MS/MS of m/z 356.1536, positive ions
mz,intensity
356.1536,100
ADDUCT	[M+H]+
FORMULA	C18H21N5OS
INSTRUMENT	Orbitrap ID-X
COLLISION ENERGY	NCE 20%
